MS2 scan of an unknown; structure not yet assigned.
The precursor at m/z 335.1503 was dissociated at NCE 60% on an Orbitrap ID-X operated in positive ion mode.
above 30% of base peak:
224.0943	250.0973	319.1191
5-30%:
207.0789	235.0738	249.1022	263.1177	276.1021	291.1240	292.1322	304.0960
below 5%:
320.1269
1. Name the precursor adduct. [M+H]+
2. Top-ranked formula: C19H18N4O2
3. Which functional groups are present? lactam; methoxy; benzene ring; imidazole
4. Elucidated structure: c1cc(C2=NNC(=O)CC2C)cc2[nH]c(-c3ccc(OC)cc3)nc12
5. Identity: pimobendan
